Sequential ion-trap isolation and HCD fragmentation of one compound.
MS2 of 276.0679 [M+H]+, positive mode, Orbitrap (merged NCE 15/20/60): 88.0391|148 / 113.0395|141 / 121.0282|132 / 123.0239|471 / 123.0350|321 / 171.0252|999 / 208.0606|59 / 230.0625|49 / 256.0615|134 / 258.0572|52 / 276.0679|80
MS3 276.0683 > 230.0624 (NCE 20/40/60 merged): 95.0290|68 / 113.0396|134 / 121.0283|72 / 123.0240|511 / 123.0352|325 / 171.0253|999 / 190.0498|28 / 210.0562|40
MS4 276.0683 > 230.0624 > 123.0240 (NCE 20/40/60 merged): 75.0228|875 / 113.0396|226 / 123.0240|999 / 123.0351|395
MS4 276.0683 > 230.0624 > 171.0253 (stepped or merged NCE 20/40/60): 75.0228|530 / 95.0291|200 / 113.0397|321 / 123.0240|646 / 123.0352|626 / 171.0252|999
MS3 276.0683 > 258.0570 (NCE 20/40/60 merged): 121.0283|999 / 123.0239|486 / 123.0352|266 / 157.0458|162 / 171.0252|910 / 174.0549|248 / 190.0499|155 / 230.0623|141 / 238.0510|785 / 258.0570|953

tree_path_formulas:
C11H12F2NO5+ -(CH2O2)-> C10H10F2NO3+ -(C3H6FNO2)-> C7H4FO+
C11H12F2NO5+ -(CH2O2)-> C10H10F2NO3+ -(C2H5NO)-> C8H5F2O2+
C11H12F2NO5+ -(H2O)-> C11H10F2NO4+
FORMULA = C11H11F2NO5
SMILES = O=C(NC(CO)C(=O)O)c1ccccc1OC(F)F
